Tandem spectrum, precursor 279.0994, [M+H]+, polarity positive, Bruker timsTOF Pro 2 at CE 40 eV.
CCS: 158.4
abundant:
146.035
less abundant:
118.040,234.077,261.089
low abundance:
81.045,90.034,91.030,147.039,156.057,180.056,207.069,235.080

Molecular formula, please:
C14H10N6O
Resolved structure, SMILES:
O=C(Nc1cccc2cn[nH]c12)c1cnn2cccnc12
